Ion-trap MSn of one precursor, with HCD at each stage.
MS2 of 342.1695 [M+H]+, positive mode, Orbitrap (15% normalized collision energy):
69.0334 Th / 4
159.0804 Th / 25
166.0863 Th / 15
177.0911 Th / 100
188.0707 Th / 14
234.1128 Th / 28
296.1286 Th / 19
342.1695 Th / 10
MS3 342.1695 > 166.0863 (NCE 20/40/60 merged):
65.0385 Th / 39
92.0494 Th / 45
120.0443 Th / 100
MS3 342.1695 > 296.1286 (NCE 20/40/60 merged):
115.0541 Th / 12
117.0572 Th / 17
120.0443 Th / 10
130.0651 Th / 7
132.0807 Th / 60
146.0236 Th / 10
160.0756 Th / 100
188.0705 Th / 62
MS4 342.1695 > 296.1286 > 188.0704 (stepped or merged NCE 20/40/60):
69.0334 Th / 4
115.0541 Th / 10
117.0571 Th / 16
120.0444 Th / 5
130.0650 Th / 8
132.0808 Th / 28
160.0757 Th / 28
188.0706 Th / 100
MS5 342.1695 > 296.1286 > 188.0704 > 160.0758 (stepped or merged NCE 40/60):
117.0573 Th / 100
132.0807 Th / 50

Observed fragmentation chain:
C20H24NO4+ -(C11H12O2)-> C9H12NO2+
C20H24NO4+ -(C2H6O)-> C18H18NO3+ -(C7H8O)-> C11H10NO2+ -(CO)-> C10H10NO+
Which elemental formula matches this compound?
C20H23NO4
Which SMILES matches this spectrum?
N(C(=O)CCCOc1ccccc1C)c1ccccc1C(=O)OCC
